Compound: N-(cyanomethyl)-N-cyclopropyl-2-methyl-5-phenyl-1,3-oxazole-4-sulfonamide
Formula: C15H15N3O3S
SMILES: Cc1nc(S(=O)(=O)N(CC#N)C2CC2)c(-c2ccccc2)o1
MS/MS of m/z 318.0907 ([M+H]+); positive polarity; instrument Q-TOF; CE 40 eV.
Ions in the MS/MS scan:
strong (>30%): 105.0343
medium (5-30%): 77.0393 [C6H5+] 89.0390 103.0547 116.0501 [C8H6N+] 117.0342 130.0664 [C9H8N+] 158.0608 [C10H8NO+]
weak (<5%): 121.0293 152.0171
